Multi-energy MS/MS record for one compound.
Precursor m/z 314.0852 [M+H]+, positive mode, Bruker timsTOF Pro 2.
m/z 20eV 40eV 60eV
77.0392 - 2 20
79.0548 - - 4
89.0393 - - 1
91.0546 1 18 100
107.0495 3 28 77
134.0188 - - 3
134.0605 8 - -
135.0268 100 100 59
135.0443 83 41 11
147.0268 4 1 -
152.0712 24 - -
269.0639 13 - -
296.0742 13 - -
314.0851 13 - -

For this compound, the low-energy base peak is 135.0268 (C8H7S+) and the high-energy base peak is 91.0546 (C7H7+).
FORMULA: C17H15NO3S
SMILES: O=C(O)c1ccc(CNC(=O)C2CSc3ccccc32)cc1
